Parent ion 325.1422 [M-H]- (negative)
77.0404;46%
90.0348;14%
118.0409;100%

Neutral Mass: 326.1491
Formula: C16H18N6O2
Precursor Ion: C16H17N6O2-
Fragments: 118.0409 C6H4N3-; 90.0348 C6H4N-
Groups: amide; benzene ring; pyrazole
Smiles: Cn1nccc1C1OCCC1NC(=O)Cn1nnc2ccccc21
Instrument: Bruker timsTOF Pro 2
Collision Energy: 60 eV
Ccs: 175.7
